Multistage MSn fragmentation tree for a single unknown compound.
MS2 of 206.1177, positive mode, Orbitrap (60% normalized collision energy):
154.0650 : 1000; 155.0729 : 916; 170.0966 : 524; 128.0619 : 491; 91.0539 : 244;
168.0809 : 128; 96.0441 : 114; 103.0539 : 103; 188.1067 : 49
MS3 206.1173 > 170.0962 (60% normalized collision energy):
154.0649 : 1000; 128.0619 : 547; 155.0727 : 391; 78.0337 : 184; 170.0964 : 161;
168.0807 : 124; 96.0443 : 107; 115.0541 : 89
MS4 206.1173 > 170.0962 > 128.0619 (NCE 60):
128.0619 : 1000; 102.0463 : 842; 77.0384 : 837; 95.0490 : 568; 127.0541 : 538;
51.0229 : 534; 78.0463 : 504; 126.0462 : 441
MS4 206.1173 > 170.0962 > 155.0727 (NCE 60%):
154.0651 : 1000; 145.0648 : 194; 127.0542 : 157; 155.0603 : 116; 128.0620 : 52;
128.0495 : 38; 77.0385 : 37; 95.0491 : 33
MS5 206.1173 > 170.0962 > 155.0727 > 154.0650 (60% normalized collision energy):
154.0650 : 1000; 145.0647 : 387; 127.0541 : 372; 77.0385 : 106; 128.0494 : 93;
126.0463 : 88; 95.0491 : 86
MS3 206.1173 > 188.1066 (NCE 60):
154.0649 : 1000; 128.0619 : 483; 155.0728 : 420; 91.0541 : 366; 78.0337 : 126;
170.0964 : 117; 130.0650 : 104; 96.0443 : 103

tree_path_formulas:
C12H16NO2+ -(H4O2)-> C12H12N+ -(C2H4N)-> C10H8+
C12H16NO2+ -(H4O2)-> C12H12N+ -(CH3)-> C11H9N+ -(H)-> C11H8N+
C12H16NO2+ -(H2O)-> C12H14NO+
1. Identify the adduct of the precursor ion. [M+H]+
2. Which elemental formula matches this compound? C12H15NO2
3. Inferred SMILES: Cc1ccc(N2CCCC2)c(C(=O)O)c1
